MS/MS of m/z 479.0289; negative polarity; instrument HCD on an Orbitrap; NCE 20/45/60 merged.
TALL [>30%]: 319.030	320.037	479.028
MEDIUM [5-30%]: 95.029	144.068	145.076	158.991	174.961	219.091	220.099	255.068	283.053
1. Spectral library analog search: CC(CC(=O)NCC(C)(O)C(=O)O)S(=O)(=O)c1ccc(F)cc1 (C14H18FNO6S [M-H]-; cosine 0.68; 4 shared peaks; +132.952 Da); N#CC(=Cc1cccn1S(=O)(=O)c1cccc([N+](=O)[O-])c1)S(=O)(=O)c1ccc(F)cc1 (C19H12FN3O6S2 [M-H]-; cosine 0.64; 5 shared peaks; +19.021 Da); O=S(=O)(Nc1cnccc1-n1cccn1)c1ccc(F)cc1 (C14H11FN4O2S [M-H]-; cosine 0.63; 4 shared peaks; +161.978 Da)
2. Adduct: [M-H]-
3. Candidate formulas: C11H15F6N2O10P (-1.4 ppm), C12H15Cl2F4N8O2P (-1.5 ppm), C15H11F3N4O11 (-3.1 ppm), C13H20Cl2FN4O8P (-3.8 ppm), C21H18ClFN2O4S2 (-3.9 ppm); 275 CHNOPSFCl formulas within 5 ppm
4. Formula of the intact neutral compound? C21H18ClFN2O4S2
5. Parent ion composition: C21H17ClFN2O4S2-
6. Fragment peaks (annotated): 145.076 C9H9N2-; 144.068 C9H8N2-
7. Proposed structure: O=S(=O)(Nc1ccc2c(c1)N(S(=O)(=O)c1ccc(F)cc1)CCC2)c1ccccc1Cl
